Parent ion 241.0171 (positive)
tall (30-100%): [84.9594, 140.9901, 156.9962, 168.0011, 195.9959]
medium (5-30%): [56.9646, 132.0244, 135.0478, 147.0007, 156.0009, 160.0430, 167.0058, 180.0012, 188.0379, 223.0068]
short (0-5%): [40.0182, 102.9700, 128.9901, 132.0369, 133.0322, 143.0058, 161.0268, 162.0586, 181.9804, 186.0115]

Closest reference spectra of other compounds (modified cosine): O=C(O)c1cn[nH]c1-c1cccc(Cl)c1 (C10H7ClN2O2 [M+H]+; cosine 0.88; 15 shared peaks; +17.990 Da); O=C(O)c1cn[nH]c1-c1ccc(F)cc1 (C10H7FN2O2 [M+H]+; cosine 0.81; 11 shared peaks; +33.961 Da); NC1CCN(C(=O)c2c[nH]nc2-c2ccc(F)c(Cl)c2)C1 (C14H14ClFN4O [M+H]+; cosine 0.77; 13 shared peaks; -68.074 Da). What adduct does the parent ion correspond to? [M+H]+. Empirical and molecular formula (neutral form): C10H6ClFN2O2. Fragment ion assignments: 223.0068 C10H5ClFN2O+; 188.0379 C10H5FN2O+; 160.0430 C9H5FN2+. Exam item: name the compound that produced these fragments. 3-(3-chloro-4-fluorophenyl)-1H-pyrazole-4-carboxylic acid. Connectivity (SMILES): O=C(O)c1cn[nH]c1-c1ccc(F)c(Cl)c1. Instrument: Orbitrap ID-X. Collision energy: NCE 60%.
